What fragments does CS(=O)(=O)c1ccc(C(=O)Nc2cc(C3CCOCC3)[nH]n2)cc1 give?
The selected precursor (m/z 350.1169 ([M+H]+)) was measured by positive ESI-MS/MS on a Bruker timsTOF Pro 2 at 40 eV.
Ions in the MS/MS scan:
strong (>30%): 183.011 [C8H7O3S+] 235.111 302.096 [C15H16N3O2S+] 314.096 [C16H16N3O2S+] 332.107 [C16H18N3O3S+]
medium (5-30%): 121.029 223.111 251.106 253.122 274.065 [C13H12N3O2S+] 286.065 [C14H12N3O2S+] 292.075 [C13H14N3O3S+] 320.107 [C15H18N3O3S+]
